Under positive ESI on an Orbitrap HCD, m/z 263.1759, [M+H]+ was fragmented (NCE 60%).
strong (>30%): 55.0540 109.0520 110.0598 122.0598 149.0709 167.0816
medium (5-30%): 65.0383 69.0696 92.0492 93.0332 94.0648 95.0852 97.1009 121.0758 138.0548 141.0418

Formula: C15H22N2O2
Groups: amide, pyridine
Smiles: Cc1cc(C(=O)N(C)CC2CCCCC2)cc(=O)[nH]1
